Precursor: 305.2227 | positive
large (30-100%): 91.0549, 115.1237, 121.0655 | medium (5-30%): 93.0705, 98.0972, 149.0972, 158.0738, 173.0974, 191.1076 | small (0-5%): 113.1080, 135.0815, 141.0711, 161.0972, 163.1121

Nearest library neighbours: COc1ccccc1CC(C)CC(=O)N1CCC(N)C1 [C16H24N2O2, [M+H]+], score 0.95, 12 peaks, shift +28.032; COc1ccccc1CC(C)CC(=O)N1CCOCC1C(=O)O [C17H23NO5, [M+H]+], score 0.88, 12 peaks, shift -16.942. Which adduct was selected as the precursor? [M+H]+. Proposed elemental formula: C18H28N2O2. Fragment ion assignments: 121.0655 C8H9O+; 115.1237 C6H15N2+; 91.0549 C7H7+. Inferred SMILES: COc1ccccc1CC(C)CC(=O)N1CC(C)NC(C)C1. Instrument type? Bruker timsTOF Pro 2. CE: 40 eV. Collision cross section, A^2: 174.2.
